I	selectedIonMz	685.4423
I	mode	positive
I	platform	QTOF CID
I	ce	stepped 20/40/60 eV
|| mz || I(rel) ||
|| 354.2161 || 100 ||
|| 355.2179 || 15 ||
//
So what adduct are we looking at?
[2M+Na]+
Which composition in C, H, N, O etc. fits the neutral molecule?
C19H29N3O2
Annotated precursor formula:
C38H58N6NaO4+
Calc. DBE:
7
